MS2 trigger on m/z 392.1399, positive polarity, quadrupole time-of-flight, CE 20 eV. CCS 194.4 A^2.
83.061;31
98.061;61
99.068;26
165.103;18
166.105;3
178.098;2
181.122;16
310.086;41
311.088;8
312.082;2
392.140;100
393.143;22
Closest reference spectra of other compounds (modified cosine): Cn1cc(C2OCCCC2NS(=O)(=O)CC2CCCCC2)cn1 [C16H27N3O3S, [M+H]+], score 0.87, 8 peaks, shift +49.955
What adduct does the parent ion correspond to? [M+H]+
State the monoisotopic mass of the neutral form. 391.1314
What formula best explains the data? C17H21N5O4S
Major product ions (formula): 310.086 C13H16N3O4S+, 98.061 C5H8NO+, 83.061 C4H7N2+
Q: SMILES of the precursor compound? c1c(S(=O)(=O)NC2CCCOC2c2cnn(C)c2)cnc2onc(CC)c12
Compound: 3-ethyl-N-[(2R,3S)-2-(1-methyl-1H-pyrazol-4-yl)oxan-3-yl]-[1,2]oxazolo[5,4-b]pyridine-5-sulfonamide
